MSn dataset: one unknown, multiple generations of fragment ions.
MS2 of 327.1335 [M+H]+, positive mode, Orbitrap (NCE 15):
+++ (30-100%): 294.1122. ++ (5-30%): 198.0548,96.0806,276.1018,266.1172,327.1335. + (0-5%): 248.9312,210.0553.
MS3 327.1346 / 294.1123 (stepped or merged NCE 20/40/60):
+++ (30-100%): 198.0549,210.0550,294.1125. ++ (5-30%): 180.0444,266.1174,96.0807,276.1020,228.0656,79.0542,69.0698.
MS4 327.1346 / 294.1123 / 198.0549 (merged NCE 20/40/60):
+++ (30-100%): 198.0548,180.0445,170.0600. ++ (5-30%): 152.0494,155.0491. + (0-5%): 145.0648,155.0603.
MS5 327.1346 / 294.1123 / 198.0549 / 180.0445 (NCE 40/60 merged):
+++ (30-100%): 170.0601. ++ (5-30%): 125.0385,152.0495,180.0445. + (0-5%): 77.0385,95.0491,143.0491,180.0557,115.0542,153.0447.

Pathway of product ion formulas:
C18H19N2O4+, minus H3NO gives C18H16NO3+, minus C6H8O gives C12H8NO2+, minus H2O gives C12H6NO+
So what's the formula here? C18H18N2O4
Annotation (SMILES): O=C(CCCCCN1C(=O)c2cccc3cccc(c23)C1=O)NO
Name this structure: scriptaid
